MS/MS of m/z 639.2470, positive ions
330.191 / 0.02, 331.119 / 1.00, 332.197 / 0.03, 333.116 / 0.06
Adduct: [2M+Na]+
Formula: C16H21ClN2O2
Instrument: Bruker timsTOF Pro 2
Collision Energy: 20 eV
Ccs: 245.3
